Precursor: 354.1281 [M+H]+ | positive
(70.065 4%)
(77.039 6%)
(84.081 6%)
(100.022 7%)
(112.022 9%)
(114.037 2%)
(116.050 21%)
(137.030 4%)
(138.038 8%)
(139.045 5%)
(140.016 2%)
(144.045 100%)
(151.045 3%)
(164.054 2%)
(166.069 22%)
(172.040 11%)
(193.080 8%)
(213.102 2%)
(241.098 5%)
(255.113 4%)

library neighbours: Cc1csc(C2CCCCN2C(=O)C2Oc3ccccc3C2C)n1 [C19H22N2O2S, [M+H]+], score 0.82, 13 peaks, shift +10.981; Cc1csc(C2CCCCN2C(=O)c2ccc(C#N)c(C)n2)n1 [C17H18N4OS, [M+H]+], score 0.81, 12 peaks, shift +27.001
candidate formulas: C24H16FNO (-2.2 ppm), C19H19N3O2S (+2.9 ppm), C9H23ClF2N5O3P (+3.7 ppm), C18H21ClFNO3 (+4.0 ppm), C9H17F2N9O2S (+4.0 ppm); 81 CHNOPSFCl formulas within 10 ppm
formula: C19H19N3O2S
fragments: 166.069 C9H12NS+; 144.045 C9H6NO+; 116.050 C8H6N+
smiles: Cc1csc(C2CCCCN2C(=O)c2cc(-c3ccccc3)no2)n1
instrument: Bruker timsTOF Pro 2
collision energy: 40 eV
ccs: 187.5
